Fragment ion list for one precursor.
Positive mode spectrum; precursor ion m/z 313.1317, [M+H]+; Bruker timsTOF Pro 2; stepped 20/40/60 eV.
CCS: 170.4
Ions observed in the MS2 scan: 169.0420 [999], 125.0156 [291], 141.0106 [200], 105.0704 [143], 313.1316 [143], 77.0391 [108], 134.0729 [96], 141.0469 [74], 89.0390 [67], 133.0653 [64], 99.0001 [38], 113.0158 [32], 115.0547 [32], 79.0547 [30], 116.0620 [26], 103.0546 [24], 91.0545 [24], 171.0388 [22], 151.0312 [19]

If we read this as [M+H]+, the neutral should be 313.1317 - 1.0073 = 312.1244 Da.
Taking C15H21ClN2O3 from the 42 candidates at 10 ppm (+1.1 ppm error, RDBE 6).
Fragment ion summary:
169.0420 C9H10ClO+, loss of C6H12N2O2
141.0469 C8H10Cl+, loss of C7H12N2O3
141.0106 C7H6ClO+, loss of C8H16N2O2
133.0653 C9H9O+, loss of C6H13ClN2O2
125.0156 C7H6Cl+, loss of C8H16N2O3; chlorobenzyl
105.0704 C8H9+, loss of C7H13ClN2O3
99.0001 C5H4Cl+, loss of C10H18N2O3
89.0390 C7H5+, loss of C8H17ClN2O3
77.0391 C6H5+, loss of C9H17ClN2O3; phenyl
Structure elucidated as CCOc1cccc(Cl)c1CN1CCOC(C(=O)NC)C1; its formula is C15H21ClN2O3.
